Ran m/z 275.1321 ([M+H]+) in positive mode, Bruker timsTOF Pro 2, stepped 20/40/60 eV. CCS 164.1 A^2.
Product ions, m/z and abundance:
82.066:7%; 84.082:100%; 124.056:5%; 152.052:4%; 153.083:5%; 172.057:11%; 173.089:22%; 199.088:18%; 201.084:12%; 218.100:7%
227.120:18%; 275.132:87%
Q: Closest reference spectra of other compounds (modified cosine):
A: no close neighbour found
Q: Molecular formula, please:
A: C11H16F2N4O2
Q: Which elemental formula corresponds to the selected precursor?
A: C11H17F2N4O2+
Q: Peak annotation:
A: 84.082 C5H10N+; 82.066 C5H8N+
Q: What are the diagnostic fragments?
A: 84.082 = tetrahydropyridinium (piperidine type)
Q: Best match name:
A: ethyl 5-(difluoromethyl)-1-(piperidin-4-yl)-1H-1,2,3-triazole-4-carboxylate
Q: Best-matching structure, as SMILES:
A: CCOC(=O)c1nnn(C2CCNCC2)c1C(F)F
